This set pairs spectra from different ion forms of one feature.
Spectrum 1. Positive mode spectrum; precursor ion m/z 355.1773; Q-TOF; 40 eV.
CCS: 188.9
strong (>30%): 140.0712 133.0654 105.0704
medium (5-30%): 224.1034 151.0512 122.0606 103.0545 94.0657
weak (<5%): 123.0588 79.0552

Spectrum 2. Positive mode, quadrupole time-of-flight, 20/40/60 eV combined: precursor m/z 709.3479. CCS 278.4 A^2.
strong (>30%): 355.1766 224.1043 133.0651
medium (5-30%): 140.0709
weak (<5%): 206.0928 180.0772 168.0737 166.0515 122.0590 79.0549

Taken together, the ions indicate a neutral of 354.1700 from 355.1773 as [M+H]+; 354.1703 from 709.3479 as [2M+H]+.
Molecular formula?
C19H22N4O3
Determine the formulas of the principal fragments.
from the [M+H]+ precursor, 151.0512 C7H7N2O2+; 133.0654 C9H9O+; 122.0606 C7H8NO+; 105.0704 C8H9+; 94.0657 C6H8N+
Suggested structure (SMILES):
Cc1ccc(C)c(C(=O)N2CC(N3CC(c4nc(C)no4)CC3=O)C2)c1
